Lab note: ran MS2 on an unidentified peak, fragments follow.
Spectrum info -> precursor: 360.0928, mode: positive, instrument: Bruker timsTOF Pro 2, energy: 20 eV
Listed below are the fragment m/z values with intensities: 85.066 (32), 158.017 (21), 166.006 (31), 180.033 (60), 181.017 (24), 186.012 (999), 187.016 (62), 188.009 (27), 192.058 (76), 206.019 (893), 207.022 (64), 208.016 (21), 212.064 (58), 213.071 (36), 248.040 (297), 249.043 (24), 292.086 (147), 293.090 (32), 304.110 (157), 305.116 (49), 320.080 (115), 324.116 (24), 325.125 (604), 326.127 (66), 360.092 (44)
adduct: [M+H]+
neutral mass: 359.0848
precursor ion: C15H17ClF2N3O3+
fragments: 325.125 C15H17F2N3O3+; 320.080 C15H15ClN3O3+; 304.110 C15H15FN3O3+; 248.040 C9H9ClF2N3O+; 206.019 C8H7ClF2NO+
formula: C15H16ClF2N3O3
rdbe: 8
smiles: FC(F)Oc1cc(Cl)ccc1NCc1noc(C2CCOCC2)n1
